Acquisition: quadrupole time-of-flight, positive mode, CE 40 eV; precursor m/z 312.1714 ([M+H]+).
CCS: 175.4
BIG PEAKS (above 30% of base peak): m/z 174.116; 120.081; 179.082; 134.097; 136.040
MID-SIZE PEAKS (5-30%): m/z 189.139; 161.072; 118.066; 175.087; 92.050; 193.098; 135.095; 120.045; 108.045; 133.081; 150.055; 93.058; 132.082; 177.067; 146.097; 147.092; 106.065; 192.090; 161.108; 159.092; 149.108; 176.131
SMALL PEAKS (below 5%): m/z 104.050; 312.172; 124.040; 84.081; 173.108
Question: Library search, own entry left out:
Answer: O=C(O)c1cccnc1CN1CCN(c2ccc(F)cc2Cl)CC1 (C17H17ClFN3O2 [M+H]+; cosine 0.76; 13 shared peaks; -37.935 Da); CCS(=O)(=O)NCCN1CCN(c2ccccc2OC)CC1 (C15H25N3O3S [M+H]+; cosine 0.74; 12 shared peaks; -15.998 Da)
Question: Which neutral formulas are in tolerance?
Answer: C12H27Cl2N5 (-0.7 ppm), C18H21N3O2 (+2.4 ppm), C15H25ClF3N (+4.4 ppm), C10H25N5O4S (+4.5 ppm), C11H18FN9O (+7.4 ppm); 24 CHNOPSFCl formulas within 10 ppm
Question: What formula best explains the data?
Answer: C18H21N3O2
Question: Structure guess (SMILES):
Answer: CC1CN(Cc2ncccc2C(=O)O)CCN1c1ccccc1
